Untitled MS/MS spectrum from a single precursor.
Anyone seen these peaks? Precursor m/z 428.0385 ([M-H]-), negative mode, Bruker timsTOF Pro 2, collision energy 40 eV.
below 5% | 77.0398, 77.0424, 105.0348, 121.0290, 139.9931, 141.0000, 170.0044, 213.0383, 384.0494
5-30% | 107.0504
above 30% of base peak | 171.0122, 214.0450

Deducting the [M-H]- adduct from the precursor gives 428.0385 + 1.0073 = 429.0458 Da.
Considering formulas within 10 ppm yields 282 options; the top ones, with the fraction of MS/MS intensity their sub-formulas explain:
C11H8F5N7O6 +0.4 ppm, 100%
C27H11NO3S -0.4 ppm, 100%
C15H12FN3O11 +0.4 ppm, 100%
C21H10F3NO6 -0.6 ppm, 100%
C19H15N3O5S2 +1.1 ppm, 100%
The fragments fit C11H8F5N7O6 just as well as C19H15N3O5S2, but the true formula is C19H15N3O5S2 (+1.1 ppm, RDBE 14).
Major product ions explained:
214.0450 C11H8N3S-, loss of C8H6O5S
171.0122 C7H7O3S-, loss of C12H7N3O2S
121.0290 C7H5O2-, loss of C12H9N3O3S2
107.0504 C7H7O-, loss of C12H7N3O4S2
The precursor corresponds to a C19H15N3O5S2 species with structure COc1ccc(C(=O)O)cc1S(=O)(=O)Nc1ccc(-c2cn3ccsc3n2)cc1.
